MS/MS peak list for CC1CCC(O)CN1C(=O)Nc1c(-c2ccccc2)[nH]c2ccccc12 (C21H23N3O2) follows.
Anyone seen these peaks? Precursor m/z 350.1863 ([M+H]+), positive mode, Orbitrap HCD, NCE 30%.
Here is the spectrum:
strong (>30%): 116.1066 [C6H14NO+] 98.0960 [C6H12N+]
medium (5-30%): 209.1070 [C14H13N2+] 142.0858 [C7H12NO2+] 81.0695 [C6H9+]
weak (<5%): 74.0233 56.0493 [C3H6N+]
